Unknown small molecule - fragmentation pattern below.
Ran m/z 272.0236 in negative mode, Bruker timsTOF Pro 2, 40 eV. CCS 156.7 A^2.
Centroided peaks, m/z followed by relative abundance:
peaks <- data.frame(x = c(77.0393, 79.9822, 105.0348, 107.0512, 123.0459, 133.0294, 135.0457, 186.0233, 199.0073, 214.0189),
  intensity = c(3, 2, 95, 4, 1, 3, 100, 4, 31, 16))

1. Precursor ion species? [M-H]-
2. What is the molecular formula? C10H11NO6S
3. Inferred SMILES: Cc1cc2c(cc1S(=O)(=O)NCC(=O)O)OCO2
4. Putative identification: 2-(6-methyl-1,3-dioxaindane-5-sulfonamido)acetic acid
